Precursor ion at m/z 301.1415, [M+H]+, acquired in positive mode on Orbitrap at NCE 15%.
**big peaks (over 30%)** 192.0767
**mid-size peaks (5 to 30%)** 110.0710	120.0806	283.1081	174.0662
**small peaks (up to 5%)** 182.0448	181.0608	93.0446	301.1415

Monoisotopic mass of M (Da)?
300.1335
State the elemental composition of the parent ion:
C14H17N6O2+
How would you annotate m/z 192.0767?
C9H10N3O2+
Empirical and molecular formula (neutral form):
C14H16N6O2
Identify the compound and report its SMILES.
O=C(CCC(=O)NN=Cc1ccc[nH]1)NN=Cc1ccc[nH]1
